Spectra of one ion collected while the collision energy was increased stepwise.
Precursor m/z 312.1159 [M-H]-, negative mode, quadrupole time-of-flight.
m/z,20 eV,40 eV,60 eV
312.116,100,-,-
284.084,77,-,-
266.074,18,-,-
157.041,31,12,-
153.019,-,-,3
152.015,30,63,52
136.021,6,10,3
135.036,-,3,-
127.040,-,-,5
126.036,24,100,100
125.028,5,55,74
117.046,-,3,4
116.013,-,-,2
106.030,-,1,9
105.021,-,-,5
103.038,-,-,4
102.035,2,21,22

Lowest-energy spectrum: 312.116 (C17H15FN3O2-) on top. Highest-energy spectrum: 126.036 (C6H5FNO-) on top.
- Interpreted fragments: 284.084 C15H11FN3O2-; 266.074 C15H9FN3O-; 157.041 C9H5N2O-; 152.015 C7H3FNO2-; 126.036 C6H5FNO-; 125.028 C6H4FNO-; 102.035 C7H4N-
- Formula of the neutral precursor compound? C17H16FN3O2
- Molecule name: 2-[(4-cyanophenyl)amino]-N-(2-ethoxy-4-fluorophenyl)acetamide
- Propose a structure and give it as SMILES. CCOc1cc(F)ccc1NC(=O)CNc1ccc(C#N)cc1
